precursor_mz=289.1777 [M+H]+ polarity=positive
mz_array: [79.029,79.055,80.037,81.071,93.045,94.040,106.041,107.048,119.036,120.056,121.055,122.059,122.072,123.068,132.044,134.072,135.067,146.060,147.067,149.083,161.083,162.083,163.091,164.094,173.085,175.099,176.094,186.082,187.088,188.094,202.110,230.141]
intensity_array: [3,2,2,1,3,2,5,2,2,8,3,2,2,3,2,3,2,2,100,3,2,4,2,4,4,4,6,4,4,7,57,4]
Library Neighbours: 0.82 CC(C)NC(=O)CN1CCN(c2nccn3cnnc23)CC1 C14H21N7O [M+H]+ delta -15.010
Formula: C14H20N6O
Fragments: 202.110 C10H12N5+; 188.094 C9H10N5+; 176.094 C8H10N5+; 164.094 C7H10N5+; 147.067 C7H7N4+
Groups: amide; piperidine; pyrazole; pyrimidine
Smiles: Cc1nc(N2CCCCC2CC(N)=O)c2cnn(C)c2n1
Instrument: Bruker timsTOF Pro 2
Collision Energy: 60 eV
Ccs: 165.9
